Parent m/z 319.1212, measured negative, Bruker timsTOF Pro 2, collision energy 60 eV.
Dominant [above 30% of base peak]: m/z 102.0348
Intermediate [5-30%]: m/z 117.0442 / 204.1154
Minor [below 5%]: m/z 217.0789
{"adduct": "[M-H]-", "formula": "C18H16N4O2", "smiles": "N#Cc1ccc(C(=O)Nc2ccccc2CN2CCNC2=O)cc1"}
